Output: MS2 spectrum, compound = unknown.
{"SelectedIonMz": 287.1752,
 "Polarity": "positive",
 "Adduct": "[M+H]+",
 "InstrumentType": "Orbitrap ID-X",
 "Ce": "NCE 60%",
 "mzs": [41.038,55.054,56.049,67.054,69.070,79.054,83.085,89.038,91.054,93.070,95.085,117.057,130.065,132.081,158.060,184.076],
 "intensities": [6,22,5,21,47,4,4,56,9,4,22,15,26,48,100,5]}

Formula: C17H22N2O2
Smiles: Cn1c(C(=O)NC2CCOC(C)(C)C2)cc2ccccc21
